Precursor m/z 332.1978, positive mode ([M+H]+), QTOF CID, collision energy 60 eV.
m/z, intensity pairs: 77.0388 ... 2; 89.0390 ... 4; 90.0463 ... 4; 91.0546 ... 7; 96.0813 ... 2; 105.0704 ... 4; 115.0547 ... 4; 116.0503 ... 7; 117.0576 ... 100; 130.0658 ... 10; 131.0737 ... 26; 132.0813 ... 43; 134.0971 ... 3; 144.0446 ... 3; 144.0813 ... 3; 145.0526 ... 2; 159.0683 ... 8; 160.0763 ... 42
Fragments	160.0763 C10H10NO+, 132.0813 C9H10N+, 117.0576 C8H7N+
Formula	C18H25N3O3
Smiles	CNC(=O)CC1(O)CCCN(C(=O)c2ccc(C)nc2C2CC2)C1
